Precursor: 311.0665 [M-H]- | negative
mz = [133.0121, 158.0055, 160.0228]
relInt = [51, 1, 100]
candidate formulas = C12H16F3O4P (-0.2 ppm), C17H13FN2OS (+1.6 ppm), C8H13F5N2O5 (-2.2 ppm), C12H8F4N6 (-2.8 ppm); 69 CHNOPSFCl formulas within 10 ppm
formula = C17H13FN2OS
rdbe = 12
smiles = O=C(NCc1nc(-c2ccccc2)cs1)c1ccc(F)cc1
instrument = Bruker timsTOF Pro 2
collision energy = 40 eV
ccs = 176.6
